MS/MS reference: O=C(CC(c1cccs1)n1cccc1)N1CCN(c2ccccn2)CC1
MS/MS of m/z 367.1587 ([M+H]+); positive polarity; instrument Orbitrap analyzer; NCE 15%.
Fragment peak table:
```
m/z 137.006, ab 15
m/z 164.118, ab 21
m/z 190.097, ab 3
m/z 300.116, ab 100
m/z 367.158, ab 14
```
